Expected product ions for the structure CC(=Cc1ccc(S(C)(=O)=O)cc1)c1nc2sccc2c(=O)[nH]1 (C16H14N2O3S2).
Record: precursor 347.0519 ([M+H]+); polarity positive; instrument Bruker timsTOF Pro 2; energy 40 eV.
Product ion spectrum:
107.050=40
124.994=127
126.002=229
143.074=77
191.028=80
224.054=44
225.061=80
251.040=54
253.044=239
267.060=999
268.067=573
347.053=336
Ion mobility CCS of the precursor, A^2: 190.4
